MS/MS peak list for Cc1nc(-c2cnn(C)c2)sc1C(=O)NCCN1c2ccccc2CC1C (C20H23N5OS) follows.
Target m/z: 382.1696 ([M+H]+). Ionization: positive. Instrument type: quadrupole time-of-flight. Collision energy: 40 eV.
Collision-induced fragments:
251.0783 | 7; 249.0809 | 100 (C11H13N4OS+); 208.0366 | 6; 206.0387 | 93 (C9H8N3OS+); 178.0440 | 40 (C8H8N3S+); 146.0968 | 7 (C10H12N+)
Collision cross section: 198.5
